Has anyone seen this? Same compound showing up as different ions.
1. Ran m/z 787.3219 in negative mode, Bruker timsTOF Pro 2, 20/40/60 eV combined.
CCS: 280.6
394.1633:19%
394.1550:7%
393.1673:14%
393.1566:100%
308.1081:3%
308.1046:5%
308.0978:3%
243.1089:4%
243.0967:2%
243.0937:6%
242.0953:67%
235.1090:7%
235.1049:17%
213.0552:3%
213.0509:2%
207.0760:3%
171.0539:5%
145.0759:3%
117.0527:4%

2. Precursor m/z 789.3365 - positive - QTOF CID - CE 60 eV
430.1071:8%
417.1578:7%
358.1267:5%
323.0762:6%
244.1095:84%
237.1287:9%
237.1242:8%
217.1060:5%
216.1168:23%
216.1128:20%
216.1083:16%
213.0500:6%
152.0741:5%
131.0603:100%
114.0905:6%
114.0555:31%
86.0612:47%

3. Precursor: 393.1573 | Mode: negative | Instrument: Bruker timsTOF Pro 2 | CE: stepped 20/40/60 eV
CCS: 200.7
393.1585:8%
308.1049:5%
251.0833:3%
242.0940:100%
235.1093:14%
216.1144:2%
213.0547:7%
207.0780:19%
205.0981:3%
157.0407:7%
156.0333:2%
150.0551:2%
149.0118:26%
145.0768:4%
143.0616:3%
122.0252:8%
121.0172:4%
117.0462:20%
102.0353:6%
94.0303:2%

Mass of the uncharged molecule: 394.1646 from 787.3219 as [2M-H]-; 394.1646 from 789.3365 as [2M+H]+; 394.1646 from 393.1573 as [M-H]-.
Q: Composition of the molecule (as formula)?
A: C21H22N4O4
Q: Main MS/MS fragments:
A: from the [2M+H]+ precursor, 244.1095 C13H14N3O2+; 216.1128 C12H14N3O+; 131.0603 C8H7N2+; 114.0555 C5H8NO2+; 86.0612 C4H8NO+
Q: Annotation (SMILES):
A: C(C)N(CC(=O)Nc1ccc2c(c1)OCCO2)C(=O)CNc1ccc(C#N)cc1
